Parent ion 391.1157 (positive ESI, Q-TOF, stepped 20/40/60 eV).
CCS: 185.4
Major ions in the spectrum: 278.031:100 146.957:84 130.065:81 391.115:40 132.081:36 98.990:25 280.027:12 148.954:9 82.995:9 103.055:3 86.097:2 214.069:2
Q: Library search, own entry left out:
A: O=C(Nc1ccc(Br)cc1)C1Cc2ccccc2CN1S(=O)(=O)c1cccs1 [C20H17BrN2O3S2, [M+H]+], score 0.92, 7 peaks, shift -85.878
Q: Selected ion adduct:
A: [M+H]+
Q: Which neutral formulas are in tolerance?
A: C19H22N2O3S2 (+3.2 ppm), C13H16F2N6O6 (-3.9 ppm), C14H29Cl2N2O2PS (+5.1 ppm), C12H19N6O7P (+8.0 ppm), C11H21F2N4O7P (-8.1 ppm); 166 CHNOPSFCl formulas within 10 ppm
Q: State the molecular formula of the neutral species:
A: C19H22N2O3S2
Q: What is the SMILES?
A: O=C(NCC1CCC1)C1Cc2ccccc2CN1S(=O)(=O)c1cccs1
Q: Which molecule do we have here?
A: (3S)-N-(cyclobutylmethyl)-2-(thiophene-2-sulfonyl)-1,2,3,4-tetrahydroisoquinoline-3-carboxamide
